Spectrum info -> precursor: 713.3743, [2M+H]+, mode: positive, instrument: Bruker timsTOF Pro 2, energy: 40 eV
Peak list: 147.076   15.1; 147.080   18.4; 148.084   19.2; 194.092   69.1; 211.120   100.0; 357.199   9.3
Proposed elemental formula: C19H24N4O3. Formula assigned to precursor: C38H49N8O6+. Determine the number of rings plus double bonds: 10. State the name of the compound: N-(4-methoxy-2,3-dihydro-1H-inden-1-yl)-4-(3-methyl-1,2,4-oxadiazol-5-yl)piperidine-1-carboxamide. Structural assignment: COc1cccc2c1CCC2NC(=O)N1CCC(c2nc(C)no2)CC1.
